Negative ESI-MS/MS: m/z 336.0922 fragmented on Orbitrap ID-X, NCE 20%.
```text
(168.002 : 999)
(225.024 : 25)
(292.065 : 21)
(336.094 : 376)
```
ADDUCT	[M-H]-
FORMULA	C16H17ClFN3O2
SMILES	CNC(=O)C1CCCCN1C(=O)c1[nH]c2ccc(F)cc2c1Cl
